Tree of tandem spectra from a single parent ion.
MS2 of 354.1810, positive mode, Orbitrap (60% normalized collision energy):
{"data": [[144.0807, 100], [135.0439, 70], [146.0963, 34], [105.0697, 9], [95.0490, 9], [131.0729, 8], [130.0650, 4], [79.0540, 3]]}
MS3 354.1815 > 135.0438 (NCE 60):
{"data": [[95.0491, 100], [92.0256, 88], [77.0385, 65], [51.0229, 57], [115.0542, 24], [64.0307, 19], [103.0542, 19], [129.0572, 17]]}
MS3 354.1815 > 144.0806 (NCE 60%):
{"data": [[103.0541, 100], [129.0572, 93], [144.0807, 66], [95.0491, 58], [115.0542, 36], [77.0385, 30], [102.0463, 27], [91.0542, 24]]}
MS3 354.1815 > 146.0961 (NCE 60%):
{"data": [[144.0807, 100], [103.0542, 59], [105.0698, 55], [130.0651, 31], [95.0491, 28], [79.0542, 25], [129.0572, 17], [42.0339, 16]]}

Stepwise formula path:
C20H24N3O3+ -(C12H17N3O)-> C8H7O2+
C20H24N3O3+ -(C10H14N2O3)-> C10H10N+
C20H24N3O3+ -(C10H12N2O3)-> C10H12N+
Question: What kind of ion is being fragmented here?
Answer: [M+H]+
Question: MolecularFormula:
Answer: C20H23N3O3
Question: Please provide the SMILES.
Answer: O(C)c1ccccc1C(=O)NCC(=O)NC1CN(C)Cc2ccccc21
